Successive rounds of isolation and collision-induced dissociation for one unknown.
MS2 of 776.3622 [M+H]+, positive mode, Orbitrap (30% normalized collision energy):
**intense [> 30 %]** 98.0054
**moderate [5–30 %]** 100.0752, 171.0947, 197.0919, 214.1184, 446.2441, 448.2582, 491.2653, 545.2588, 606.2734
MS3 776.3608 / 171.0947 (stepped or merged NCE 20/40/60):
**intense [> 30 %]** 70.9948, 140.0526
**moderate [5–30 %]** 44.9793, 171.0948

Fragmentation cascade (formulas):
C40H54N7O5S2+, minus C32H39N5O5S gives C8H15N2S+
Q: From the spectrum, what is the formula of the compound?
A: C40H53N7O5S2
Q: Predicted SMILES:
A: CC(C)c1nc(CN(C)C(=O)NC(CCN2CCOCC2)C(=O)NC(CCC(Cc2ccccc2)NC(=O)OCc2cncs2)Cc2ccccc2)cs1
Q: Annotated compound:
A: Cobicistat
